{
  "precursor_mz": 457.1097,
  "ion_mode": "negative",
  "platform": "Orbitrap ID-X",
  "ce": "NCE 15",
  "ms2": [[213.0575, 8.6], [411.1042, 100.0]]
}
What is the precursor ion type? [M+HCOO]-. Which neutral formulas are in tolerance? C19H17FN6O2S (-0.7 ppm), C19H25O6PS (+1.3 ppm), C21H21ClN4OS (-2.3 ppm), C10H17F5N6O6 (-3.6 ppm), C17H24Cl2F2N2O3 (-4.1 ppm); 112 CHNOPSFCl formulas within 5 ppm. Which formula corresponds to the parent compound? C19H17FN6O2S. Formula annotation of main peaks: 411.1042 C19H16FN6O2S-. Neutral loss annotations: CH2O2 (formic acid from the adduct) to 411.1042. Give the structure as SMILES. CNS(=O)(=O)c1ccc(CNc2ccc3nnc(-c4ccccc4F)n3n2)cc1.
